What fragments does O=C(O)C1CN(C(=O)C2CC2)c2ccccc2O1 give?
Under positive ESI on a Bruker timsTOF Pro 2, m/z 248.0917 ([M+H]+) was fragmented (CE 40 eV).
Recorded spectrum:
65.038 <6> "C5H5+", 69.034 <100> "C4H5O+", 80.049 <4> "C5H6N+", 105.069 <6> "C8H9+", 106.066 <62> "C7H8N+", 115.055 <8>, 116.048 <5>, 133.052 <7>, 134.060 <98> "C8H8NO+", 146.098 <6> "C10H12N+"
CCS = 148.8
